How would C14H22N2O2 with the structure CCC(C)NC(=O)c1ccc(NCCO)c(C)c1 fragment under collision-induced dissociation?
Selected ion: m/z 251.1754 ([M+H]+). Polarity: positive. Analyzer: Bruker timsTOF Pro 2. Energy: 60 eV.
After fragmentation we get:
strong (>30%): 77.039 [C6H5+] 91.054 [C7H7+] 106.065 [C7H8N+] 107.073 [C7H9N+] 117.058 [C8H7N+] 118.065 [C8H8N+] 119.073 [C8H9N+]
medium (5-30%): 104.050 [C7H6N+]
Collision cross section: 165.3
